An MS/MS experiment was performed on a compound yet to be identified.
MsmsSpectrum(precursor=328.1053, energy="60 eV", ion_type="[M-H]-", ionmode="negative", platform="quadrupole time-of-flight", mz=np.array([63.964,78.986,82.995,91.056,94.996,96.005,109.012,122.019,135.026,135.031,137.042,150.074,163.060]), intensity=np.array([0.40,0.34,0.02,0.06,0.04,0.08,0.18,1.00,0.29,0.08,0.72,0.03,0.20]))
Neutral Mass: 329.1119
Precursor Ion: C15H22NO3S2-
Fragments: 163.060 C10H11S-, 137.042 C8H9S-, 135.026 C8H7S-, 122.019 C7H6S-, 109.012 C6H5S-, 96.005 C5H4S-, 78.986 CH3O2S-, 63.964 O2S-
Formula: C15H23NO3S2
Rdbe: 5
Groups: amide, thiophene
Smiles: CS(=O)(=O)CCCNC(=O)C1(c2cccs2)CCCCC1
Name: N-(3-methanesulfonylpropyl)-1-(thiophen-2-yl)cyclohexane-1-carboxamide
